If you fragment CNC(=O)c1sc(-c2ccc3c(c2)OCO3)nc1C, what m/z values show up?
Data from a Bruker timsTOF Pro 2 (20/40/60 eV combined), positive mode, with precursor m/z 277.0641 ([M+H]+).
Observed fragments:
277.065 100
246.023 7
220.043 15
219.059 2
218.028 2
190.033 11
165.001 23
162.038 35
160.022 4
148.040 12
135.027 4
118.065 6
117.057 3
91.055 4
72.003 4
70.995 5
Ion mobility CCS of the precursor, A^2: 161.1
